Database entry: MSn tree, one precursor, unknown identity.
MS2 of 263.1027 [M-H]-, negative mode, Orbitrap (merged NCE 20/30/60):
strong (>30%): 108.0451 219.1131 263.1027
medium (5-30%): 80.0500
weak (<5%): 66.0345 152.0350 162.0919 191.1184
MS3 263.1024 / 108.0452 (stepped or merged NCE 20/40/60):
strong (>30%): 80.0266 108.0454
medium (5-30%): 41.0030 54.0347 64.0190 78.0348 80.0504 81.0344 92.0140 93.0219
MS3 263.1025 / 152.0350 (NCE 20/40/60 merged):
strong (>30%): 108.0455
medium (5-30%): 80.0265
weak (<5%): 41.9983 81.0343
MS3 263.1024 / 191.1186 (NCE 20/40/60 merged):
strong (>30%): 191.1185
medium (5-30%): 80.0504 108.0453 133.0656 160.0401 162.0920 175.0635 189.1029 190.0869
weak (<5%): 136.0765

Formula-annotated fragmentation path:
C13H15N2O4-, minus C7H9NO3 gives C6H6NO-
C13H15N2O4-, minus C2O3 gives C11H15N2O-
FORMULA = C13H16N2O4
SMILES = Cn1ccc(C(=O)N2CCC(C(=O)O)CC2)cc1=O
